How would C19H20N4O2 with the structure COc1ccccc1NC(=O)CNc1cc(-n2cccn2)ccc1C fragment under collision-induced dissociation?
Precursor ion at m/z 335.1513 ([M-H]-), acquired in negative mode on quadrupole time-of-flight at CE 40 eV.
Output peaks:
strong (>30%): 107.038
medium (5-30%): 182.072 157.077 134.025
weak (<5%): 159.093 122.061
